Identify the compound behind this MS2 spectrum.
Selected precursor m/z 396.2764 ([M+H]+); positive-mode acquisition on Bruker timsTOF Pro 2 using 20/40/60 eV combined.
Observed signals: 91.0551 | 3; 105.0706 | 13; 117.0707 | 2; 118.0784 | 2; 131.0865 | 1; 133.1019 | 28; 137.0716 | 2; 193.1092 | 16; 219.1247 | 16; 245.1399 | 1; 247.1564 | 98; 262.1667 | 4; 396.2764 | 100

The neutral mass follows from [M+H]+ as 396.2764 - 1.0073 = 395.2691 Da.
Candidate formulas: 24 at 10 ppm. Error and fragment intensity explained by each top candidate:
C23H33N5O +1.6 ppm, 100%
C23H41NS2 +2.7 ppm, 99%
C22H37NO5 +4.9 ppm, 99%
The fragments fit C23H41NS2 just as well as C23H33N5O, but the true formula is C23H33N5O (+1.6 ppm, RDBE 10).
Working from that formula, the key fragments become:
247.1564 C13H19N4O+, loss of C10H15N
219.1247 C11H15N4O+, loss of C12H19N
193.1092 C9H13N4O+, loss of C14H21N
133.1019 C10H13+, loss of C13H21N5O
105.0706 C8H9+, loss of C15H25N5O
Output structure n1cnc(N2CCOCC2)cc1N1CCCC(NCc2ccc(C(C)C)cc2)C1, formula C23H33N5O.
FYI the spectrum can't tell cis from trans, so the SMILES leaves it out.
